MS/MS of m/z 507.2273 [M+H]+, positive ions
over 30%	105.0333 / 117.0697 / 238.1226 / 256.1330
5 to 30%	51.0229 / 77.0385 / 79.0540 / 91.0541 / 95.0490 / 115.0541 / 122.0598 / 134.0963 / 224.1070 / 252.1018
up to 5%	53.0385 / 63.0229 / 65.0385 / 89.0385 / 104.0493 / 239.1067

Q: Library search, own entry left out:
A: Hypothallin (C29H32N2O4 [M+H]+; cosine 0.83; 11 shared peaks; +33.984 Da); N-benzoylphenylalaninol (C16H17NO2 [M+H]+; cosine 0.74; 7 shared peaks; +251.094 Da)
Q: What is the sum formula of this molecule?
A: C32H30N2O4
Q: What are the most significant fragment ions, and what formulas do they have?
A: 256.1330 C16H18NO2+, 238.1226 C16H16NO+, 134.0963 C9H12N+, 117.0697 C9H9+, 115.0541 C9H7+, 105.0333 C7H5O+, 91.0541 C7H7+, 77.0385 C6H5+
Q: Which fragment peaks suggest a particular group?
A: 105.0333 = benzoyl; 91.0541 = benzyl/tropylium; 77.0385 = phenyl
Q: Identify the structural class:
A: Organic acids and derivatives > Carboxylic acids and derivatives
Q: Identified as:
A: Asperphenamate
Q: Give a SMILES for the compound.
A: O=C(NC(COC(=O)C(Cc1ccccc1)NC(=O)c1ccccc1)Cc1ccccc1)c1ccccc1
Q: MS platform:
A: Orbitrap ID-X, MSn scans merged into one pseudo-MS2
Q: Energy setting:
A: stepped or merged NCE 15/20/40/60
